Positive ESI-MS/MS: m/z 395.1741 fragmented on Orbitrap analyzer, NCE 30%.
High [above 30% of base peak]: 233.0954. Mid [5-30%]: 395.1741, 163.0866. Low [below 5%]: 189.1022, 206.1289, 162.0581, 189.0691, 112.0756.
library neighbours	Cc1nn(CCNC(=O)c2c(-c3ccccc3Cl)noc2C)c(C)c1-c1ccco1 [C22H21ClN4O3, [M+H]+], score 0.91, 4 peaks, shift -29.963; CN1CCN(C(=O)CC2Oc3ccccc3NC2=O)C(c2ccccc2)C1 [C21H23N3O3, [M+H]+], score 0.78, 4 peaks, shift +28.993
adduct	[M+H]+
formula	C18H26N4O4S
precursor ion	C18H27N4O4S+
smiles	C(=O)(NCCn1nc(C)c(-c2ccco2)c1C)C1CCN(S(C)(=O)=O)CC1
